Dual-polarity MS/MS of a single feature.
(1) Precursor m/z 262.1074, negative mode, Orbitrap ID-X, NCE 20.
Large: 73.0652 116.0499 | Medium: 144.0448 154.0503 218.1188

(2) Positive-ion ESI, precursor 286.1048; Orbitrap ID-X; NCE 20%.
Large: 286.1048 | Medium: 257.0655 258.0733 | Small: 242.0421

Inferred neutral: 263.1147 from 262.1074 as [M-H]-, 263.1156 from 286.1048 as [M+Na]+
Question: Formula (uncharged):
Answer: C14H17NO4
Question: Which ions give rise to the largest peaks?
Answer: from the [M-H]- precursor, 154.0503 C7H8NO3-, 144.0448 C9H6NO-, 116.0499 C8H6N-, 73.0652 C4H9O-
Question: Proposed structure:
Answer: CC(C)(C)OC(=O)N1Cc2ccccc2C1C(=O)O
